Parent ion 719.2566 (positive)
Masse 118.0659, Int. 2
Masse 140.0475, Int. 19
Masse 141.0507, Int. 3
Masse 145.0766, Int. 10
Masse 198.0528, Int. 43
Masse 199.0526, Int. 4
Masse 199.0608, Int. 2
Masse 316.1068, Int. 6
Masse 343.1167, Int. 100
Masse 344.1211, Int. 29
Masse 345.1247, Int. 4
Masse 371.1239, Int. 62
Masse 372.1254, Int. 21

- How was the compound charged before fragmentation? [2M+Na]+
- Anyone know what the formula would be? C18H16N6O2
- Give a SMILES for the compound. COc1ccc(-c2nc(Cn3nnc(-c4ccc(C)cc4)n3)no2)cc1
- Instrument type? Bruker timsTOF Pro 2
- Collision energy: 40 eV
- Collision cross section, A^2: 263.6
